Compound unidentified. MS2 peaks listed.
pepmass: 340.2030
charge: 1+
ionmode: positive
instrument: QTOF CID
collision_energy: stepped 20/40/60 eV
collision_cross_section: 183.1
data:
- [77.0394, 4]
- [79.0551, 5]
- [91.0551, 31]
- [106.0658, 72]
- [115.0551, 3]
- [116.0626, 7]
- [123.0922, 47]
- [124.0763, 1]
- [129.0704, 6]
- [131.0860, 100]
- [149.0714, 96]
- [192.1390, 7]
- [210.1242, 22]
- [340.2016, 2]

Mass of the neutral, [M+H]+ basis: 340.2030 - 1.0073 = 339.1957 Da
Mass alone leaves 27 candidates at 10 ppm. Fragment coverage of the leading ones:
C17H26FN3O3 -0.3 ppm, 90%
C20H25N3O2 +3.1 ppm, 90%
C17H29N3O2S -6.9 ppm, 90%
Parsimony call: C20H25N3O2 (+3.1 ppm, RDBE 10) beats C17H26FN3O3, which covers the fragments equally but needs more heteroatom kinds.
Fragment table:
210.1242 C10H16N3O2+, loss of C10H10
192.1390 C12H18NO+, loss of C8H8N2O
149.0714 C8H9N2O+, loss of C12H17NO
131.0860 C10H11+, loss of C10H15N3O2
123.0922 C7H11N2+, loss of C13H15NO2
106.0658 C7H8N+, loss of C13H18N2O2
91.0551 C7H7+, loss of C13H19N3O2; benzyl/tropylium
Possible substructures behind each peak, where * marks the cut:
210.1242 *N(CCO)C(=O)NCc1ncccc1C
192.1390 *N(CCO)C1CCCc2ccccc21
149.0714 *C(=O)NCc1ncccc1C
131.0860 *C1CCCc2ccccc21
All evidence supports C20H25N3O2 with the connectivity Cc1cccnc1CNC(=O)N(CCO)C1CCCc2ccccc21.
